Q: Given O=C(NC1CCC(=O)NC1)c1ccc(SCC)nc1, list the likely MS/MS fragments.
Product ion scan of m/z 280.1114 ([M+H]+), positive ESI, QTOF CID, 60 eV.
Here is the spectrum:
s (30-100%): 82.996, 110.007 [C5H4NS+], 138.002 [C6H4NOS+]
m (5-30%): 77.039, 78.035 [C5H4N+], 104.050, 105.058, 121.040 [C6H5N2O+], 155.028 [C6H7N2OS+]
w (0-5%): 68.980, 94.066, 103.030 [C6H3N2+], 123.014 [C6H5NS+], 137.017 [C6H5N2S+], 138.037 [C7H8NS+], 166.033 [C8H8NOS+]
Ion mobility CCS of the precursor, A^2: 170.3
